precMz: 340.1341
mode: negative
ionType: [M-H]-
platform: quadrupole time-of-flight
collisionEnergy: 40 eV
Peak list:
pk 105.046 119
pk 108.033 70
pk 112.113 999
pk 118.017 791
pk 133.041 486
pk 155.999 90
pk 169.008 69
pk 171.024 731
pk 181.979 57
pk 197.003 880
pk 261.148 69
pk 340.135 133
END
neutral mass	341.1409
precursor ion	C15H22N3O4S-
fragments	197.003 C7H5N2O3S-, 133.041 C7H5N2O-, 118.017 C6H2N2O-, 112.113 C7H14N-, 105.046 C6H5N2-
formula	C15H23N3O4S
rdbe	6
groups	sulfone; urea; pyridine
smiles	CC(C)C1CN(C(=O)Nc2ccc(S(C)(=O)=O)nc2)CCCO1
